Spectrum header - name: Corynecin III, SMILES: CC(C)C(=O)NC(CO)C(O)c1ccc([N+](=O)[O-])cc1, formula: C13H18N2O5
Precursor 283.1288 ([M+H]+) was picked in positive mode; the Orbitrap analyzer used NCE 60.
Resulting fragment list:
"165.0660","31" "C8H9N2O2+";"132.0568","16" "C9H8O+";"131.0728","75" "C9H9N+";"130.0650","100" "C9H8N+";"119.0728","53" "C8H9N+";"118.0649","16" "C8H8N+";"43.0541","83" "C3H7+";"41.0385","67" "C3H5+"
